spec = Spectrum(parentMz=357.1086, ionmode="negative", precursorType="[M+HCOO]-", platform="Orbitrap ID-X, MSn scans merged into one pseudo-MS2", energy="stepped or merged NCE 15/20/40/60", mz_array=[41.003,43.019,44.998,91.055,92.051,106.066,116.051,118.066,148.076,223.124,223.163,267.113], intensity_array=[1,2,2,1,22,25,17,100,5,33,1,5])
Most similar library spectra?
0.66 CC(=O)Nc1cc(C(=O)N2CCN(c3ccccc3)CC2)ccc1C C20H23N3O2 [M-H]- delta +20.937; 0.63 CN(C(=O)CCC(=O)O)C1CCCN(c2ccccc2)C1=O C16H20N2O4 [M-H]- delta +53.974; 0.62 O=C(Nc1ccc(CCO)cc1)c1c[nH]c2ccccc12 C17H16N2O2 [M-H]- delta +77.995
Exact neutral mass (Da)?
312.1110
Possible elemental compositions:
C17H16N2O4 (-2.0 ppm), C8H18FN6O4P (-2.3 ppm), C7H18Cl2N10 (+3.5 ppm); 26 CHNOPSFCl formulas within 5 ppm
What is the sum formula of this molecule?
C17H16N2O4
Write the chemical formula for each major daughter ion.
223.124 C15H15N2-; 118.066 C8H8N-; 116.051 C8H6N-; 106.066 C7H8N-; 92.051 C6H6N-
SMILES:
O=C(Nc1ccccc1)OCC1CN(c2ccccc2)C(=O)O1
Annotated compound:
(2-oxo-3-phenyl-1,3-oxazolidin-5-yl)methyl phenylcarbamate
